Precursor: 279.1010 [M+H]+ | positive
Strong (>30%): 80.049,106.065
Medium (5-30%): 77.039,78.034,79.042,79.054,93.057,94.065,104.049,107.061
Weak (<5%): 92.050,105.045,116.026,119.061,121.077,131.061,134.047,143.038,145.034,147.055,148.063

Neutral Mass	278.0934
Formula	C13H15ClN4O
Precursor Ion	C13H16ClN4O+
Fragments	107.061 C6H7N2+, 80.049 C5H6N+, 79.042 C5H5N+, 78.034 C5H4N+, 77.039 C6H5+
Smiles	Cc1nn(CC(=O)NCc2ccncc2)c(C)c1Cl
Instrument	Bruker timsTOF Pro 2
Collision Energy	60 eV
Ccs	169.2
